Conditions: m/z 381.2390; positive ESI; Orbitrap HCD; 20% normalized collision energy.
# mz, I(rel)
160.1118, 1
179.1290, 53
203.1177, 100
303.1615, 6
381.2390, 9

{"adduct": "[M+H]+", "formula": "C21H28N6O", "smiles": "Cc1nccc(N2CCN(C(=O)NC3CCCN(c4ccccc4)C3)CC2)n1"}
